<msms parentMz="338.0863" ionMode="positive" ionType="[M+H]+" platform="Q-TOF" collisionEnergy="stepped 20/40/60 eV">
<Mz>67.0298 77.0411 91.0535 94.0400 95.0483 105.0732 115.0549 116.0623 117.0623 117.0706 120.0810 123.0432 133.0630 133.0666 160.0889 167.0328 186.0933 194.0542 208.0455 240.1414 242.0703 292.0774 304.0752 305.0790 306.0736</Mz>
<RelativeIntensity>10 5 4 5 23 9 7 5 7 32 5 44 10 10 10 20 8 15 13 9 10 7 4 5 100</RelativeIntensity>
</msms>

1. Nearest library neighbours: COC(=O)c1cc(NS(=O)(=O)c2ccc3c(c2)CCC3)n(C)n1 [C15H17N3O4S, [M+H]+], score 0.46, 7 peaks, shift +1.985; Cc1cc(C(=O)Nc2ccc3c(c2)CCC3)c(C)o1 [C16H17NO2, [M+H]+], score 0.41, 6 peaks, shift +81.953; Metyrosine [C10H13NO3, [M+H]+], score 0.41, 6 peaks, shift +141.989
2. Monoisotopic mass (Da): 337.0784
3. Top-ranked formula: C16H16FNO4S
4. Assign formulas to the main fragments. 120.0810 C8H10N+; 116.0623 C9H8+; 91.0535 C7H7+
5. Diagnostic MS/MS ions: 91.0535 = benzyl/tropylium
6. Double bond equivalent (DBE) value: 9
7. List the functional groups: carboxylic acid, sulfonamide, benzene ring, aryl fluoride
8. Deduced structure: Cc1c(F)cccc1S(=O)(=O)NCC(C(=O)O)c1ccccc1
9. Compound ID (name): 3-(3-fluoro-2-methylbenzenesulfonamido)-2-phenylpropanoic acid
